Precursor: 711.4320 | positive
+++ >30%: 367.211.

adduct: [2M+Na]+
neutral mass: 344.2212
formula: C19H28N4O2
fragments: 367.211 C19H28N4NaO2+
instrument: Bruker timsTOF Pro 2
collision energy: 20/40/60 eV combined
ccs: 262.3
